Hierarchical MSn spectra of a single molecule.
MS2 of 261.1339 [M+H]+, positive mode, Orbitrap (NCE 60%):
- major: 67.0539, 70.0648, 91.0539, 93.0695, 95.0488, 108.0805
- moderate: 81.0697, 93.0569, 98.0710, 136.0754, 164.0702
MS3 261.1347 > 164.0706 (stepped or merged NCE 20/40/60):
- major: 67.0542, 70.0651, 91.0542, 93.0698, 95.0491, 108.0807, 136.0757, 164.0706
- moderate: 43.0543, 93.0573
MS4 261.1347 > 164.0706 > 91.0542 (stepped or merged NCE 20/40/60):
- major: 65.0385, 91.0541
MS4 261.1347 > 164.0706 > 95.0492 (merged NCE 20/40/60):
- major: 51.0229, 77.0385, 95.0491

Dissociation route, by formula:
C13H17N4O2+ -(C4H7N3)-> C9H10NO2+
Which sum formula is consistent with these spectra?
C13H16N4O2
Connectivity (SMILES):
CC(C)c1cc(C(=O)Nc2ccnn2C)cc(=O)[nH]1
